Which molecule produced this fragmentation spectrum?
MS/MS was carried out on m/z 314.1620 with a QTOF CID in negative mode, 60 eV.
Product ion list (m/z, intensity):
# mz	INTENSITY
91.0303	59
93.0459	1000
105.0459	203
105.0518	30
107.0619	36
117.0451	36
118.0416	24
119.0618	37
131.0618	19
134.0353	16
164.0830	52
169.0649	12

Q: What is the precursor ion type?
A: [M-H]-
Q: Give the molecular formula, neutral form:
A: C16H21N5O2
Q: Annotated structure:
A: N(CC)C(=O)c1ccc(N2CC(OC)CC2c2ncc[nH]2)nc1
